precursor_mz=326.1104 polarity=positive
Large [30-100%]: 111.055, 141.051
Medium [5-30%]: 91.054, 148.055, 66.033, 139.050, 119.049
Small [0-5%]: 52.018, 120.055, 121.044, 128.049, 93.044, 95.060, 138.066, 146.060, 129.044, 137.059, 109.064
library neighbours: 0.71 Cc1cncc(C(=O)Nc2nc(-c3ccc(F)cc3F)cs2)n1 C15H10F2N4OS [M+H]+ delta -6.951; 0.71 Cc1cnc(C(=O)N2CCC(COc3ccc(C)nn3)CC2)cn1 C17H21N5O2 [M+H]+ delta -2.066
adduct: [M+H]+
formula: C15H14F3N3O2
precursor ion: C15H15F3N3O2+
fragments: 141.051 C8H7F2+; 120.055 C6H6N3+; 119.049 C8H7O+; 91.054 C7H7+
smiles: Cc1cnc(C(=O)NC(CO)c2ccccc2C(F)(F)F)cn1
instrument: Orbitrap ID-X
collision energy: NCE 60%
